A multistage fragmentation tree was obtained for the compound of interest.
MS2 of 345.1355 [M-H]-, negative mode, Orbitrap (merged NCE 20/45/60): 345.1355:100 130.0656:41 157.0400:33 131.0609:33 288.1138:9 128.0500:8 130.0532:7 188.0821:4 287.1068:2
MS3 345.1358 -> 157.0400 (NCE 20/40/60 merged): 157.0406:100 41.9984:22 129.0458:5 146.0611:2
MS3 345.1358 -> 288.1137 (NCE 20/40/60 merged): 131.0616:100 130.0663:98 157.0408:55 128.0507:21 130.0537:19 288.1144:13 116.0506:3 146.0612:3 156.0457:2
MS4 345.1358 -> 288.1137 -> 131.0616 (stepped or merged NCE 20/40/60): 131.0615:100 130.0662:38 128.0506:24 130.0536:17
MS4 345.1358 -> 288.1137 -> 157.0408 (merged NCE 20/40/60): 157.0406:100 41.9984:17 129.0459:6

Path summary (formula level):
C20H17N4O2- -(C11H12N2O)-> C9H5N2O-
C20H17N4O2- -(C2H3NO)-> C18H14N3O- -(C10H7NO)-> C8H7N2-
C20H17N4O2- -(C2H3NO)-> C18H14N3O- -(C9H9N)-> C9H5N2O-
formula	C20H18N4O2
smiles	CNC(=O)c1cc2cc(NC(=O)Cc3c[nH]c4ccccc34)ccc2[nH]1
